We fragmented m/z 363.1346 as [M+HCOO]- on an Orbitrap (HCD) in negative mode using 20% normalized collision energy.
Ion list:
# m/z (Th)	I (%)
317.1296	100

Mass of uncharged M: 318.1368. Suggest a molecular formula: C20H18N2O2. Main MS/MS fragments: 317.1296 C20H17N2O2-. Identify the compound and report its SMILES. CC1Cc2ccccc2C1NC(=O)c1c[nH]c(=O)c2ccccc12.
